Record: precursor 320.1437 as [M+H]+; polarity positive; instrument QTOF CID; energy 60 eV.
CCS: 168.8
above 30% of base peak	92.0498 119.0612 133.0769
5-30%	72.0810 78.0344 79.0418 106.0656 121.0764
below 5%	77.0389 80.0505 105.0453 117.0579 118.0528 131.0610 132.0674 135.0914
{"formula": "C16H21N3O2S", "smiles": "C(c1ccccn1)N(CCN(C)C)S(=O)(=O)c1ccccc1"}
